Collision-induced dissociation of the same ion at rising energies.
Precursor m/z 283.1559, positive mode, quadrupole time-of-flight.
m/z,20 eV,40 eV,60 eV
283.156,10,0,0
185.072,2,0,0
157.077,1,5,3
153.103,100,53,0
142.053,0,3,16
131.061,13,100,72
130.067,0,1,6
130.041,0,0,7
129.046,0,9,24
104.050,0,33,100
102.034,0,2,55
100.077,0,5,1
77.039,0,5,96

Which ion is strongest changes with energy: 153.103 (C8H13N2O+) at the low end, 104.050 (C7H6N+) at the high end.
{"adduct": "[M+H]+", "formula": "C16H18N4O", "smiles": "CC(C)(C)c1noc(C2CN(c3ccccc3C#N)C2)n1"}
